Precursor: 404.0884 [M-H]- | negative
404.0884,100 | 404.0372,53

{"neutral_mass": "405.0961", "formula": "C21H15N3O6", "instrument": "Orbitrap ID-X", "collision_energy": "NCE 20%"}
